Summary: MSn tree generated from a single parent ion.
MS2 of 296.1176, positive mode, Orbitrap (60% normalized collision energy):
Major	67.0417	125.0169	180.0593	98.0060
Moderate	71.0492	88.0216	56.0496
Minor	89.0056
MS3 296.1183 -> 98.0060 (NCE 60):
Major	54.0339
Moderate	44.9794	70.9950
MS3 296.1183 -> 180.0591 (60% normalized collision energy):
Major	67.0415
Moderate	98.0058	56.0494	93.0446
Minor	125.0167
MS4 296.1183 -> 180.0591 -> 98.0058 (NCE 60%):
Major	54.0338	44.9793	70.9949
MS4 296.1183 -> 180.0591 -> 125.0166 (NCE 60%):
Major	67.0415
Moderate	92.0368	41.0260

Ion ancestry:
C12H18N5O2S+ -(C8H14N4O2)-> C4H4NS+
C12H18N5O2S+ -(C4H8N2O2)-> C8H10N3S+ -(C4H6N2)-> C4H4NS+
C12H18N5O2S+ -(C4H8N2O2)-> C8H10N3S+ -(C3H5N)-> C5H5N2S+
adduct: [M+H]+
formula: C12H17N5O2S
smiles: CCc1nsc(N2CC(OC)CC2c2nnc(C)o2)n1
